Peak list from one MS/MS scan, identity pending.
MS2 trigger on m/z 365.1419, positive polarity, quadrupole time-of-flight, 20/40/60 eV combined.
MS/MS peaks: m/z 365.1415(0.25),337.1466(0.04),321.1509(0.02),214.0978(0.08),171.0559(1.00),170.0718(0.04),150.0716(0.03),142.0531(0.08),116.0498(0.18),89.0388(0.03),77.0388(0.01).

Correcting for [M+H]+, the parent compound comes out at 365.1419 - 1.0073 = 364.1346 Da.
Mass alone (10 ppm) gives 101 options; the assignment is C20H17FN4O2, error +2.9 ppm, RDBE 14.
Observed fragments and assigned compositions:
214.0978 C12H12N3O+, loss of C8H6FNO
171.0559 C10H7N2O+, loss of C10H11FN2O
170.0718 C10H8N3+, loss of C10H10FNO2
142.0531 C9H6N2+, loss of C11H12FN2O2
116.0498 C8H6N+, loss of C12H12FN3O2
These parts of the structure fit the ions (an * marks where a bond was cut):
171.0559 *C(=O)c1ccn(-c2ccccc2)n1
142.0531 *c1ccn(-c2ccccc2)n1
We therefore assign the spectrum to O=C(c1ccn(-c2ccccc2)n1)N1CCN(c2cccc(F)c2)C(=O)C1, a compound of formula C20H17FN4O2.
